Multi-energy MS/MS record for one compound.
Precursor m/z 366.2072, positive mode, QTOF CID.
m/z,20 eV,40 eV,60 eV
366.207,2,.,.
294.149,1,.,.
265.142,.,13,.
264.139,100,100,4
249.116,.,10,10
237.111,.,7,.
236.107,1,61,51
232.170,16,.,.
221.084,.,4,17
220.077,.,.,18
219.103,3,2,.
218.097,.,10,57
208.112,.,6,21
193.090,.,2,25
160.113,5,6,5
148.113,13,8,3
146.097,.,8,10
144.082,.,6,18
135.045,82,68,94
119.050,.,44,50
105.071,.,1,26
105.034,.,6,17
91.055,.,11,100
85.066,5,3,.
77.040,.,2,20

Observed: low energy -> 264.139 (C18H18NO+) base peak; high energy -> 91.055 (C7H7+) base peak.
Adduct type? [M+H]+. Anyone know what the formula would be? C23H27NO3. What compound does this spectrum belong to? 7-methyl-1-{2-[(oxan-4-yloxy)methyl]benzoyl}-1,2,3,4-tetrahydroquinoline. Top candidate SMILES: Cc1ccc2c(c1)N(C(=O)c1ccccc1COC1CCOCC1)CCC2.
